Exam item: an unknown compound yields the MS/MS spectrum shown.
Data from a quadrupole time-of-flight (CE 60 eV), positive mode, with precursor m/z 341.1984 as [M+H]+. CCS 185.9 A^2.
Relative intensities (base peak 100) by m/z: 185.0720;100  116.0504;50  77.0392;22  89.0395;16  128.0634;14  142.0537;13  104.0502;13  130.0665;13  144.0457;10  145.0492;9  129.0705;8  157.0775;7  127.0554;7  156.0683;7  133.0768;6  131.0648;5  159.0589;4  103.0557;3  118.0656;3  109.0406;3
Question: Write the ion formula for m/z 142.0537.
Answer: C9H6N2+
Question: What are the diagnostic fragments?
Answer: 77.0392 = phenyl
Question: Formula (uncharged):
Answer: C19H24N4O2
Question: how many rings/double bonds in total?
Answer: 10
Question: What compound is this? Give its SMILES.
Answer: CC(=O)NCC1CCN(C(=O)c2cn(-c3ccccc3)nc2C)CC1
